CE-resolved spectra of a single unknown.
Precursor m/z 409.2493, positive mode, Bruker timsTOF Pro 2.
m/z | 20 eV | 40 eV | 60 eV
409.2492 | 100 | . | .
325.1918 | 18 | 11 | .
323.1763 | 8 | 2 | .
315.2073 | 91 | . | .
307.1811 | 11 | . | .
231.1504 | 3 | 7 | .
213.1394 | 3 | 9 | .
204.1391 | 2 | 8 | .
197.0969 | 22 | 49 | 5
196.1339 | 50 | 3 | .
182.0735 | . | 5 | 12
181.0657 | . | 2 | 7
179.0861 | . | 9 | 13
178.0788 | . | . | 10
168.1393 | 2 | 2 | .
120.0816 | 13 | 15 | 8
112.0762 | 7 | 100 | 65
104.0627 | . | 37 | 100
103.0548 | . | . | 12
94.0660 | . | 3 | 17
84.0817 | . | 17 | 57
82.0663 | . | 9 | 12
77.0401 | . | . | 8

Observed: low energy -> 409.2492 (C25H33N2O3+) base peak; high energy -> 104.0627 (C8H8+) base peak.
Question: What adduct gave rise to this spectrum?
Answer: [M+H]+
Question: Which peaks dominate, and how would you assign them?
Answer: 325.1918 C20H25N2O2+; 315.2073 C19H27N2O2+; 307.1811 C20H23N2O+; 197.0969 C14H13O+; 196.1339 C11H18NO2+; 182.0735 C13H10O+; 179.0861 C14H11+; 120.0816 C8H10N+
Question: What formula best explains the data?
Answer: C25H32N2O3
Question: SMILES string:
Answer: CC(C)(C)C(=O)N1CCC(C(=O)NCc2ccc(COc3ccccc3)cc2)CC1
